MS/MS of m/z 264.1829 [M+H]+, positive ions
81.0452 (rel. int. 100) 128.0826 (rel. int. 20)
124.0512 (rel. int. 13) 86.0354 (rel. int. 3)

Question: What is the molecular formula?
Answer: C13H21N5O
Question: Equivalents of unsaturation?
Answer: 6
Question: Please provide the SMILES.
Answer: CC(C)c1noc(NCc2cnn(C(C)(C)C)c2)n1
Question: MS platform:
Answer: Bruker timsTOF Pro 2
Question: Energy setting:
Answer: 40 eV
Question: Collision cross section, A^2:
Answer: 168.7
